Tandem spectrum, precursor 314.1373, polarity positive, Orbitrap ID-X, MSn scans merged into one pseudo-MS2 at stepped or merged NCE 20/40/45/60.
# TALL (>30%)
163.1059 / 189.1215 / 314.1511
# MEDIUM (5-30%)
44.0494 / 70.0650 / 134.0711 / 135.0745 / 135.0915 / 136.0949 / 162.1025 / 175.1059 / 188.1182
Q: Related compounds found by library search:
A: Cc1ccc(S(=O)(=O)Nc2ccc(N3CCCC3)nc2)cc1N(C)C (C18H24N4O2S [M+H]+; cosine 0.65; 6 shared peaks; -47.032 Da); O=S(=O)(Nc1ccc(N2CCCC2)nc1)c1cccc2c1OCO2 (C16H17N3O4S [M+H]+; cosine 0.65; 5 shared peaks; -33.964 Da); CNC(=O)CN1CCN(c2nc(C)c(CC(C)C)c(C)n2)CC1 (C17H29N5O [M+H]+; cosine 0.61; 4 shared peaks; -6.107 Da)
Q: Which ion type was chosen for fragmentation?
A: [M+H-H2O]+
Q: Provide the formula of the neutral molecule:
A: C19H22FNOS
Q: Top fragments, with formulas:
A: 70.0650 C4H8N+, 44.0494 C2H6N+
Q: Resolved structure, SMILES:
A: CN1CCC(C(O)c2ccccc2Sc2ccccc2F)CC1
Q: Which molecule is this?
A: {2-[(2-fluorophenyl)sulfanyl]phenyl}(1-methyl-4-piperidinyl)methanol
